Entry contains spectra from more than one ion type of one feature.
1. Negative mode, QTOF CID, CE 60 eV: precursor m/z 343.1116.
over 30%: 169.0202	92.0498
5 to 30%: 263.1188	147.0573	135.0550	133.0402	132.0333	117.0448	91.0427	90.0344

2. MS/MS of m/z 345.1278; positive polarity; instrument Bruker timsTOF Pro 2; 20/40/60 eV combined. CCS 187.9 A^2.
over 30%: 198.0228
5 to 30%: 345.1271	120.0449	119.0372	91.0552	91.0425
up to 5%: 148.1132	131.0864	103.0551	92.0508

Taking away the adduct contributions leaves 344.1189 from 343.1116 as [M-H]-, 344.1205 from 345.1278 as [M+H]+.
{"formula": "C18H20N2O3S", "fragments": "from the [M-H]- precursor, 263.1188 C17H15N2O-; 169.0202 C7H7NO2S-; 147.0573 C8H7N2O-; 92.0498 C6H6N-; 90.0344 C6H4N-", "smiles": "CS(=O)(=O)Nc1ccc(C(=O)NCC2(c3ccccc3)CC2)cc1"}
